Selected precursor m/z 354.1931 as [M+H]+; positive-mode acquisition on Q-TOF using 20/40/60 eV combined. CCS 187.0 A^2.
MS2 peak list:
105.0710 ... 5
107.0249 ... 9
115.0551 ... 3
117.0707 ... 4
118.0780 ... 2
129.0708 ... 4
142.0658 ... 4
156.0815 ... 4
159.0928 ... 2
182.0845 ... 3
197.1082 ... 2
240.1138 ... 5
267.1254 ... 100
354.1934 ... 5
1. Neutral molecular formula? C19H23N5O2
2. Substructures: tertiary amine; aniline nitrogen; benzene ring; morpholine; pyrimidine
3. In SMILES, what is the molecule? N1(C(CNc2ncnc3onc(C)c23)c2ccc(C)cc2)CCOCC1
